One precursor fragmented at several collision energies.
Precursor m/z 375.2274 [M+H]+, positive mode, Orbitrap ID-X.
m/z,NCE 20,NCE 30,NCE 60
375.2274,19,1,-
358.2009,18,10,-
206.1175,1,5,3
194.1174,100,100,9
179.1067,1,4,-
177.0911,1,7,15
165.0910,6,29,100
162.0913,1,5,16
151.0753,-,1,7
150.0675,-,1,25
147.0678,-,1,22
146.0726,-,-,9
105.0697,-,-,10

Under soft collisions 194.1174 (C11H16NO2+) leads; under hard collisions 165.0910 (C10H13O2+) leads.
Which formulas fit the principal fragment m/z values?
358.2009 C21H28NO4+; 194.1174 C11H16NO2+; 177.0911 C11H13O2+; 165.0910 C10H13O2+; 162.0913 C10H12NO+; 150.0675 C9H10O2+; 147.0678 C9H9NO+
Predicted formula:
C21H30N2O4
Compound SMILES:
COc1cc(CCN)c(Cc2cc(OC)c(OC)cc2CCN)cc1OC
